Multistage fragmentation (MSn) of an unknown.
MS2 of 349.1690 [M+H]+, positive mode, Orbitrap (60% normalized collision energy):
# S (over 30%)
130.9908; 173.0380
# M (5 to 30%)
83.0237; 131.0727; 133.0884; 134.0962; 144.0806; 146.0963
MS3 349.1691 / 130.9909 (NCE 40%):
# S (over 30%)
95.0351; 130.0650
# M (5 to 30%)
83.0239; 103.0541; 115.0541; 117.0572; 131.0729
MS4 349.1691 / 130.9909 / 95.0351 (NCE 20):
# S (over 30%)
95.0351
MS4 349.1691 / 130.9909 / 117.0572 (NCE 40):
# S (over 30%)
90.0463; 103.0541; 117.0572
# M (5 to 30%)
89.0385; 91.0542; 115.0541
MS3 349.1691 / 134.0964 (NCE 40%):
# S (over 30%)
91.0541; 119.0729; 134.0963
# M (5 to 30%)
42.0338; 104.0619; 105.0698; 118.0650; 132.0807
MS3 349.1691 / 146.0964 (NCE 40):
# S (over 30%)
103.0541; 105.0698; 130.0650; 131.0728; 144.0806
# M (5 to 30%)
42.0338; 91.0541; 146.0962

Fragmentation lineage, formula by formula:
C17H25N4O2S+, minus C14H22N2 gives C3H3N2O2S+
C17H25N4O2S+, minus C8H13N3O2S gives C9H12N+
C17H25N4O2S+, minus C7H13N3O2S gives C10H12N+
1. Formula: C17H24N4O2S
2. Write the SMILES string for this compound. CC(C)n1cc(S(=O)(=O)N2CCN(C)CC2c2ccccc2)cn1
